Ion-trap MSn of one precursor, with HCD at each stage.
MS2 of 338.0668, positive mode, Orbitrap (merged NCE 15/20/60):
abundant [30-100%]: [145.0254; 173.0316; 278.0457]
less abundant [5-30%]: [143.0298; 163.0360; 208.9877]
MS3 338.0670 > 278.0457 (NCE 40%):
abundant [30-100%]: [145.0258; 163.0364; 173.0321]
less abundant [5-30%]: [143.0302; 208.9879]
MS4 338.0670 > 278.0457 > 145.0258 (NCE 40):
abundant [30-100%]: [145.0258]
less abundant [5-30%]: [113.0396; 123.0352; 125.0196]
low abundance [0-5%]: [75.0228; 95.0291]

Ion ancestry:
C13H15F3NO4S+ -(C2H4O2)-> C11H11F3NO2S+ -(C4H7NO2S)-> C7H4F3+
Adduct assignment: [M+H]+
Suggest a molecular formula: C13H14F3NO4S
Q: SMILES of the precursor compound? c1c(C(F)(F)F)cccc1S(=O)(=O)N1CCCC1CC(=O)O
